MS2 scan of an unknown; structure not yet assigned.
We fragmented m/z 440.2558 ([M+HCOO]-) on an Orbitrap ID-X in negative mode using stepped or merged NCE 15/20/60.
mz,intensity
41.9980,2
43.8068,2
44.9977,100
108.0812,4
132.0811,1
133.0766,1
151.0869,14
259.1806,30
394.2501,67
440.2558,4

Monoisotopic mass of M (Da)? 395.2573
Which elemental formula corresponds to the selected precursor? C25H34N3O4-
Fragment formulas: 394.2501 C24H32N3O2-, 259.1806 C16H23N2O-, 108.0812 C7H10N-
Neutral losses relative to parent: CH2O2 (formic acid from the adduct) to 394.2501
Best-fit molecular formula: C24H33N3O2
List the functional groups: amide, benzene ring, piperidine
Deduced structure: CCc1ccc(CNC(=O)CC2CCN(C(=O)c3[nH]c(C)c(C)c3C)CC2)cc1
